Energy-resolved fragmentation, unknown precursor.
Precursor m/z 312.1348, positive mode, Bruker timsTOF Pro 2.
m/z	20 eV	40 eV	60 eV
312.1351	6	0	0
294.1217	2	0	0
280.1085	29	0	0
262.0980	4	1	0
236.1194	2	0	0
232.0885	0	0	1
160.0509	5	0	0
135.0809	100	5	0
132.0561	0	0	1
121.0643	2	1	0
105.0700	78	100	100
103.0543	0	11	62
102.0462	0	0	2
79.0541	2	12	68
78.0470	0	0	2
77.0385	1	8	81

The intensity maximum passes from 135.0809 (C9H11O+) at low energy to 105.0700 (C8H9+) at high energy.
Precursor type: [M+H]+
Assigned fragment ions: 280.1085 C16H14N3O2+; 135.0809 C9H11O+; 105.0700 C8H9+; 103.0543 C8H7+; 79.0541 C6H7+; 77.0385 C6H5+
Chemical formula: C17H17N3O3
Resolved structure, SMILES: COCc1cccc(CNc2ccc3[nH]nc(C(=O)O)c3c2)c1
